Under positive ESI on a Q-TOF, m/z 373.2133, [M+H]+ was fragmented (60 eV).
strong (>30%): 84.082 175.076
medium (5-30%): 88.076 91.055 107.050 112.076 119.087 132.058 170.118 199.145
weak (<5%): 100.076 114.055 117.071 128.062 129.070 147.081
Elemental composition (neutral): C21H28N2O4
Groups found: amide, phenol, benzene ring, piperidine, morpholine
Annotated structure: O=C(c1cc2c(cc1O)CCCC2)N1CCCC(C(=O)N2CCOCC2)C1
